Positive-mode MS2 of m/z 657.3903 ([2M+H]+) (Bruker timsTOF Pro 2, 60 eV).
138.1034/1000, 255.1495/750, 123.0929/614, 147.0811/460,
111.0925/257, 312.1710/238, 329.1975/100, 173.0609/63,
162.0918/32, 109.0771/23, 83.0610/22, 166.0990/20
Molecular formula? C18H24N4O2. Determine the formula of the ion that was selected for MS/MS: C36H49N8O4+. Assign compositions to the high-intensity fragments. 312.1710 C18H22N3O2+; 147.0811 C10H11O+; 138.1034 C7H12N3+; 123.0929 C7H11N2+; 111.0925 C6H11N2+. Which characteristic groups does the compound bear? amide, methoxy, primary amine, benzene ring, pyrazole. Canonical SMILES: CCc1nn(C)cc1CNC(=O)C1(N)CCc2c(OC)cccc21.
